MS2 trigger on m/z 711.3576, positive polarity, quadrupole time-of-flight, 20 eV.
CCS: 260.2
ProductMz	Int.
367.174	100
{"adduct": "[2M+Na]+", "neutral_mass": "344.1848", "formula": "C18H24N4O3", "precursor_ion": "C36H48N8NaO6+", "fragments": "367.174 C18H24N4NaO3+"}
